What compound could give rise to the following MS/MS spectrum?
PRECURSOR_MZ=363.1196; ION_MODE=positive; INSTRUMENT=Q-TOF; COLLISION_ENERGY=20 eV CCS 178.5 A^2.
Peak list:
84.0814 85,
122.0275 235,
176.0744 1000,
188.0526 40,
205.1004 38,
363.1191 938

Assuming [M+H]+, subtracting the adduct gives 363.1196 - 1.0073 = 362.1123 Da for the neutral.
Taking C15H20F2N2O4S from the 118 candidates at 10 ppm (+3.1 ppm error, RDBE 6).
Reading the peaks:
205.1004 C8H17N2O2S+, loss of C7H4F2O2
176.0744 C7H14NO2S+, loss of C8H7F2NO2
122.0275 C3H8NO2S+, loss of C12H13F2NO2
84.0814 C5H10N+, loss of C10H11F2NO4S; tetrahydropyridinium (piperidine type)
Substructures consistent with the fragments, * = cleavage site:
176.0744 *C1CCN(S(=O)(=O)CC)CC1
84.0814 *C1CCN(*)CC1
Record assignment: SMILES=c1c(F)ccc(OCC(=O)NC2CCN(S(=O)(=O)CC)CC2)c1F; formula=C15H20F2N2O4S
